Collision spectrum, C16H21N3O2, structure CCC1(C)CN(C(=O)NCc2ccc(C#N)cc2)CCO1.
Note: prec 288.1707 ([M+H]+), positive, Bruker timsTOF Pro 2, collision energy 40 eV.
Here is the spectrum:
Tall, > 30 %: 116.049 [C8H6N+]	130.123 [C7H16NO+]
Medium, 5–30 %: 69.070 [C5H9+]	70.065 [C4H8N+]	74.060 [C3H8NO+]	83.073 [C5H9N+]	84.081 [C5H10N+]	85.089 [C5H11N+]	86.096 [C5H12N+]	112.112 [C7H14N+]
Short, ≤ 5 %: 88.077	128.108 [C7H14NO+]
